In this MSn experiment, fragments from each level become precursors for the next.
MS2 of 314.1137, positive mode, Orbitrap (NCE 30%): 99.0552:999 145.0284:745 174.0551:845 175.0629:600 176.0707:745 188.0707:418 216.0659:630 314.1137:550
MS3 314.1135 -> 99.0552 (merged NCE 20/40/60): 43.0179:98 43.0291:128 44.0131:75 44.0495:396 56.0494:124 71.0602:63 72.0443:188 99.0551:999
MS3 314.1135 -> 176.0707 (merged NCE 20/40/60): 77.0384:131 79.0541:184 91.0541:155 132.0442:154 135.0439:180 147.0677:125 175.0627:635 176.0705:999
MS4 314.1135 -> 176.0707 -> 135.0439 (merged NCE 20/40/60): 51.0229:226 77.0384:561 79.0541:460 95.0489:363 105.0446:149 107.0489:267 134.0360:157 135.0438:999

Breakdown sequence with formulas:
C16H16N3O4+ -(C12H9NO3)-> C4H7N2O+
C16H16N3O4+ -(C6H6N2O2)-> C10H10NO2+ -(C2H3N)-> C8H7O2+
Q: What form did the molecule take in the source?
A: [M+H]+
Q: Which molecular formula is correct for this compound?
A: C16H15N3O4
Q: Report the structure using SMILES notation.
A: Cc1cc(NC(=O)COc2cccc3c(=O)n(C)ccc23)no1
